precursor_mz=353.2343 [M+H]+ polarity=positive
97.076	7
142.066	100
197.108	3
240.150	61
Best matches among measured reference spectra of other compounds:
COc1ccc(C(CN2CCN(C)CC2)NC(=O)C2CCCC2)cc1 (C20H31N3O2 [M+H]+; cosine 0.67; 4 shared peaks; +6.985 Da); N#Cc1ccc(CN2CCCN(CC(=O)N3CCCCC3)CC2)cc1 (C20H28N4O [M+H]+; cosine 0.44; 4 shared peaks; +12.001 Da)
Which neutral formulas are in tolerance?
C18H37FOS2 (+0.1 ppm), C21H28N4O (+2.0 ppm), C20H33ClN2O (-3.2 ppm); 26 CHNOPSFCl formulas within 10 ppm
Chemical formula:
C21H28N4O
Give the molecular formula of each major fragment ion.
240.150 C15H18N3+, 142.066 C10H8N+, 97.076 C5H9N2+
Note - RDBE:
10
In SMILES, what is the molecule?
O=C(CN1CCN(Cc2ccc3ncccc3c2)CC1)N1CCCCC1
Instrument:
Bruker timsTOF Pro 2
Energy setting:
40 eV
Collision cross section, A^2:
191.4
